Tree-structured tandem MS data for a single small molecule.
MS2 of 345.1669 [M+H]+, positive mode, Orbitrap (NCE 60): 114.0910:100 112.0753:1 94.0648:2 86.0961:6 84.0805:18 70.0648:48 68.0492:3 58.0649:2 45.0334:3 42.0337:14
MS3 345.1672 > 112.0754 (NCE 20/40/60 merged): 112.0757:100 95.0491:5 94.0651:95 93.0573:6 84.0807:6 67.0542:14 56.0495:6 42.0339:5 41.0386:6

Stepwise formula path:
C16H21N6O3+ -(C10H11N5O2)-> C6H10NO+
- Elemental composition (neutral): C16H20N6O3
- Translate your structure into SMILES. NC(=O)c1ccc(C(=O)Nc2cnn(CCN3CCOCC3)c2)nc1
